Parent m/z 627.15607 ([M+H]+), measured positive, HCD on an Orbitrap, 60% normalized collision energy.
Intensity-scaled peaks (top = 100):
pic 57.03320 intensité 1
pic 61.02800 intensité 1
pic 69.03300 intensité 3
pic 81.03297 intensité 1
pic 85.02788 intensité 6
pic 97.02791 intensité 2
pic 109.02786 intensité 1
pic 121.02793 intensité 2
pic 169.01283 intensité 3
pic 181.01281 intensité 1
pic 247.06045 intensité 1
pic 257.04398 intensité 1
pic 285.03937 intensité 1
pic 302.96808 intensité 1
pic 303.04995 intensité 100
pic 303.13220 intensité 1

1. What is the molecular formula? C27H30O17
2. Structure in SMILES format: O=c1c(OC2OC(CO)C(O)C(O)C2O)c(-c2ccc(O)cc2)oc2c(OC3OC(CO)C(O)C(O)C3O)c(O)cc(O)c12
3. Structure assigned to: Linocinamarin
4. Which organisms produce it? Rhodiola rosea
